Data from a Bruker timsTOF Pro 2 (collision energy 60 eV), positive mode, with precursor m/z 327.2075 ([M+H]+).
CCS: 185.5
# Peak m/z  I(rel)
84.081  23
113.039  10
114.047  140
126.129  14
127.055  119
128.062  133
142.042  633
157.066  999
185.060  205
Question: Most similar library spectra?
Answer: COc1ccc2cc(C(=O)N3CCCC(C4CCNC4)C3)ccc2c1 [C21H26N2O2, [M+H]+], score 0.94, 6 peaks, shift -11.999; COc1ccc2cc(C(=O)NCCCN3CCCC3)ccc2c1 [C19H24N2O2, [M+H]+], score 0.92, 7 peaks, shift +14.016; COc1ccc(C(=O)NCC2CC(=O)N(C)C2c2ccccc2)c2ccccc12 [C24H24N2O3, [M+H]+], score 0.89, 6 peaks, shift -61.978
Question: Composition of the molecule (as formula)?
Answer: C20H26N2O2
Question: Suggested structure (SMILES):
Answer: COc1ccc2cc(C(=O)NC3CCN(C(C)C)CC3)ccc2c1
Question: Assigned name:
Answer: 6-methoxy-N-[1-(propan-2-yl)piperidin-4-yl]naphthalene-2-carboxamide
